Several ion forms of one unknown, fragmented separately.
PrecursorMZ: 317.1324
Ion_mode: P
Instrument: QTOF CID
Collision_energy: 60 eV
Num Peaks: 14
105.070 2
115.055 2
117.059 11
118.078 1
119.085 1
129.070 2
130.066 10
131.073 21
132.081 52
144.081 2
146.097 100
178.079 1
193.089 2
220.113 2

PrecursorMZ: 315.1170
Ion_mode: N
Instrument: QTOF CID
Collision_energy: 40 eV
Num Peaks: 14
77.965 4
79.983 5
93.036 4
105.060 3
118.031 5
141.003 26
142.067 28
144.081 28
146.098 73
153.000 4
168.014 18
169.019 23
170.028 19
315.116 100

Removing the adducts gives 316.1251 from 317.1324 as [M+H]+, 316.1243 from 315.1170 as [M-H]-.
Question: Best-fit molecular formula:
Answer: C17H20N2O2S
Question: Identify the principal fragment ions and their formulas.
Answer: from the [M-H]- precursor, 169.019 C7H7NO2S-, 146.098 C10H12N-, 144.081 C10H10N-, 142.067 C10H8N-, 141.003 C6H5O2S-
Question: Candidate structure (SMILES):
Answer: c12cc(C)ccc1CCCN2Cc1ccccc1S(N)(=O)=O
